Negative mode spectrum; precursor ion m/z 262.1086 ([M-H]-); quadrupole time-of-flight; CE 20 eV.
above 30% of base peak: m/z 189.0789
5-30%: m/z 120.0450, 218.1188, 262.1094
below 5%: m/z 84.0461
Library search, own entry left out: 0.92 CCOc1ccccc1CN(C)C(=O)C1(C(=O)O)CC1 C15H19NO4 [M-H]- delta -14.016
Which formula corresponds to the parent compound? C14H17NO4
Putative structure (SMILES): N(Cc1ccccc1OCC)C(=O)C1(C(=O)O)CC1
Identify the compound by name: 1-{[(2-ethoxyphenyl)methyl]carbamoyl}cyclopropane-1-carboxylic acid
